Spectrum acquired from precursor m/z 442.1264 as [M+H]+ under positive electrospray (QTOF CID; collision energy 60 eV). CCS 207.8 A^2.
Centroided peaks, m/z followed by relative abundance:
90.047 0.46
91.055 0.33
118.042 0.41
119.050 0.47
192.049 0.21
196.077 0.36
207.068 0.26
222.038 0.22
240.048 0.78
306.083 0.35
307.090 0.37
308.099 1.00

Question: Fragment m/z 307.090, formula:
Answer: C18H15N2OS+
Question: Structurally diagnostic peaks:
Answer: 91.055 = benzyl/tropylium
Question: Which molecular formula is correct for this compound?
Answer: C22H23N3O3S2
Question: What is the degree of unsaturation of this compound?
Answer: 13
Question: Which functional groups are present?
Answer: amide, tertiary amine, benzene ring, thiazole
Question: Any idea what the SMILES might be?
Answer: O=C(Nc1ccc2nc(C3CC3)sc2c1)c1cccc(CN2CCS(=O)(=O)CC2)c1
